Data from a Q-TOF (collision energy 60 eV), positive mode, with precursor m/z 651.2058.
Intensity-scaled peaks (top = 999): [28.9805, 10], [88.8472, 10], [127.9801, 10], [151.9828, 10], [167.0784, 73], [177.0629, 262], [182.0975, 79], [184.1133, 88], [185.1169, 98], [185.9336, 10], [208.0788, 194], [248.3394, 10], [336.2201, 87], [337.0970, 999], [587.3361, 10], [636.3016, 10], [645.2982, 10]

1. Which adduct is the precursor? [2M+Na]+
2. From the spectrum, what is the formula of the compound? C14H16F2N2O4
3. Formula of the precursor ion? C28H32F4N4NaO8+
4. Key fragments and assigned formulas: 337.0970 C14H16F2N2NaO4+, 182.0975 C10H13FNO+
5. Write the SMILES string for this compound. COC1CC(C(N)=O)N(C(=O)COc2ccc(F)cc2F)C1
